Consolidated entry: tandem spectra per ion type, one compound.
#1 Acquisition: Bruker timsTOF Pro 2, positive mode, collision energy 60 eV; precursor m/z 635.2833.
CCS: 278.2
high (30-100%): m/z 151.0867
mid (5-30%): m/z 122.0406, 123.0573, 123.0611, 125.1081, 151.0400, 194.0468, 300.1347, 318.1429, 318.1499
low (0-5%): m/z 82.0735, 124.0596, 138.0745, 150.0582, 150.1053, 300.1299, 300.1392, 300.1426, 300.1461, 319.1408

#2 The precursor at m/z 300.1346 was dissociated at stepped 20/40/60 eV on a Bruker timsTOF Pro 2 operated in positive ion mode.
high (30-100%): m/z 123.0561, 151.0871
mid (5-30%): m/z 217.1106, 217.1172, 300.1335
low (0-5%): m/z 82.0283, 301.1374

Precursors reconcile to 317.1380 from 635.2833 as [2M+H]+; 317.1379 from 300.1346 as [M+H-H2O]+.
Formula: C16H19N3O4
Fragments: from the [M+H-H2O]+ precursor, 151.0871 C8H11N2O+, 123.0561 C6H7N2O+
Smiles: O=C(Nc1ccc(C(=O)O)c(OC)c1)c1c(C)nn(CC)c1C
Name: 4-(1-ethyl-3,5-dimethyl-1H-pyrazole-4-amido)-2-methoxybenzoic acid
